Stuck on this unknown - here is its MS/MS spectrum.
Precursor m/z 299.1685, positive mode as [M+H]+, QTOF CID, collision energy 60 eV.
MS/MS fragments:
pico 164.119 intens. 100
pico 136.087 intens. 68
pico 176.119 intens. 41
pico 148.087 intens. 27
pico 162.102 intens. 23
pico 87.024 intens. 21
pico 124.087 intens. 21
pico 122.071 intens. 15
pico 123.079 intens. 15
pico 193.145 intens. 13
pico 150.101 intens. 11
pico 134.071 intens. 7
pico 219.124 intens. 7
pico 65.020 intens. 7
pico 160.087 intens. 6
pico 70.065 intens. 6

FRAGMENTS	176.119 C10H14N3+; 164.119 C9H14N3+; 162.102 C9H12N3+; 148.087 C8H10N3+; 136.087 C7H10N3+
FORMULA	C14H20F2N4O
GROUPS	amide, piperidine
SMILES	CC(F)(F)CC(=O)N1CCCC(c2nnc3n2CCC3)C1
